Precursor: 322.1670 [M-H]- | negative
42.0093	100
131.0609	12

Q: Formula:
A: C18H21N5O
Q: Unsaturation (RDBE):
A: 11
Q: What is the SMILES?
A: Cc1ccc(-n2nnnc2NCC(O)c2cc(C)cc(C)c2)cc1
Q: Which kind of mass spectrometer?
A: Orbitrap ID-X
Q: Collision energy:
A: NCE 60%
